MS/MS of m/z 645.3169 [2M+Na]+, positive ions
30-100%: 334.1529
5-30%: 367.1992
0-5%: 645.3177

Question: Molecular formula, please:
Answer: C18H21N3O2
Question: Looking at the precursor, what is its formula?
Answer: C36H42N6NaO4+
Question: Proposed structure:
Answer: CC1CN(C(=O)c2cc3n(n2)CCCC3)Cc2ccccc2O1
Question: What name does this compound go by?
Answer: 2-methyl-4-{4H,5H,6H,7H-pyrazolo[1,5-a]pyridine-2-carbonyl}-2,3,4,5-tetrahydro-1,4-benzoxazepine
Question: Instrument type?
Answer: Bruker timsTOF Pro 2
Question: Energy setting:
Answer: 20/40/60 eV combined
Question: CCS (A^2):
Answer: 253.4
